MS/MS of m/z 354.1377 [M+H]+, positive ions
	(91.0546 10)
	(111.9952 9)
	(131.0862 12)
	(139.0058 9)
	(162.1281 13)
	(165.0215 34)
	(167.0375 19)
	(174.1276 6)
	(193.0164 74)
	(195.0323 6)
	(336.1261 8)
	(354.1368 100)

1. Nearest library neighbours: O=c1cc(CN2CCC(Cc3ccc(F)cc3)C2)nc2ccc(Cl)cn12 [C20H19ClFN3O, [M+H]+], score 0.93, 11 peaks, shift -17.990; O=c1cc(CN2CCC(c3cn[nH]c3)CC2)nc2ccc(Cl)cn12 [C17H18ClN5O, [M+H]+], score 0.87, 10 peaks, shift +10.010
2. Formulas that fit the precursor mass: C20H20ClN3O (+2.6 ppm), C12H21ClF5N3O (+3.1 ppm), C12H24ClF4N3S (-3.2 ppm), C10H23F3N3O5P (-6.6 ppm), C13H25FN3O3PS (-9.6 ppm); 67 CHNOPSFCl formulas within 10 ppm
3. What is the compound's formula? C20H20ClN3O
4. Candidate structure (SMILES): c1(Cl)ccc2nc(CN3CCC(Cc4ccccc4)C3)cc(=O)n2c1
5. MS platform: Bruker timsTOF Pro 2
6. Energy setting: 20/40/60 eV combined
7. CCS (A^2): 258.8
